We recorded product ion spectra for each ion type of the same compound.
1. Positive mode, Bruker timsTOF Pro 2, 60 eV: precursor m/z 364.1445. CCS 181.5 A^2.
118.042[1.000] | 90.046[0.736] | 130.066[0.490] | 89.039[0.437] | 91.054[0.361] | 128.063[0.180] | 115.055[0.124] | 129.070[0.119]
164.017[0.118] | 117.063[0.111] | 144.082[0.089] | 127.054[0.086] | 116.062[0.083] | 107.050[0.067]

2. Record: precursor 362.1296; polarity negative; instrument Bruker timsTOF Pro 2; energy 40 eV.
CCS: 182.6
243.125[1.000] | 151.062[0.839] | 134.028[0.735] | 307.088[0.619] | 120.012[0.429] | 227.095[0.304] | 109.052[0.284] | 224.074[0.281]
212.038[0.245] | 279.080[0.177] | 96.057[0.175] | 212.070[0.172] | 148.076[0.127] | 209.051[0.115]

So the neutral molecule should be 363.1372 from 364.1445 as [M+H]+; 363.1369 from 362.1296 as [M-H]-.
Question: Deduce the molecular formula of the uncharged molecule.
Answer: C16H21N5O3S
Question: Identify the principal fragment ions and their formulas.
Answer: from the [M+H]+ precursor, 164.017 C8H6NOS+, 130.066 C9H8N+, 91.054 C7H7+, 90.046 C7H6+, 89.039 C7H5+
Question: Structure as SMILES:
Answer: Cc1ccc(S(=O)(=O)NC2CC2)cc1C(=O)N(C)Cc1nncn1C
